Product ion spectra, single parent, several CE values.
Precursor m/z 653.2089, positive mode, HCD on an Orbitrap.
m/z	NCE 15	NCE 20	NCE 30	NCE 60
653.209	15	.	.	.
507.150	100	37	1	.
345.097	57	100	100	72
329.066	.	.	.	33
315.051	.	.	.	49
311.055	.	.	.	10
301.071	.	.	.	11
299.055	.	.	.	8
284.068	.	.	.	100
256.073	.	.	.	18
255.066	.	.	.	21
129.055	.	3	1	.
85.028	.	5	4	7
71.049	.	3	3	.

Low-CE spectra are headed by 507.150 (C24H27O12+); high-CE spectra are headed by 284.068 (C16H12O5+).
Ion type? [M+H]+. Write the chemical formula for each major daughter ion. 507.150 C24H27O12+, 345.097 C18H17O7+, 329.066 C17H13O7+, 315.051 C16H11O7+, 311.055 C17H11O6+, 301.071 C16H13O6+, 284.068 C16H12O5+. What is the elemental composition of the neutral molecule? C30H36O16. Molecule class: Flavonoids / Flavonoid glycosides. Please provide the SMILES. COc1cc(-c2cc(=O)c3c(O)cc(OC4OC(COC5OC(C)C(O)C(O)C5O)C(O)C(O)C4O)cc3o2)cc(OC)c1OC.
